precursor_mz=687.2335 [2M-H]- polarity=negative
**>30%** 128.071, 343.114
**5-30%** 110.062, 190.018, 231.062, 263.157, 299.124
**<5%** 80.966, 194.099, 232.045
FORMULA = C15H21FN2O4S
GROUPS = carboxylic acid, sulfonamide, benzene ring, piperidine, aryl fluoride
SMILES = O=C(O)C1CCCN(S(=O)(=O)NCCCc2cccc(F)c2)C1
INSTRUMENT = Bruker timsTOF Pro 2
COLLISION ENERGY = 60 eV
CCS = 248.6
